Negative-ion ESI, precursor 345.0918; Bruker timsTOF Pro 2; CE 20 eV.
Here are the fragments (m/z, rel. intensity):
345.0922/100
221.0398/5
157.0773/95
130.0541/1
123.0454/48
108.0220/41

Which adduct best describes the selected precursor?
[M-H]-
Formula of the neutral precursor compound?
C17H18N2O4S
Structural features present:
methoxy, aniline nitrogen, nitrile, sulfonamide, benzene ring
Molecular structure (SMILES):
c1cc(OCCS(=O)(=O)Nc2ccc(CC#N)cc2)ccc1OC
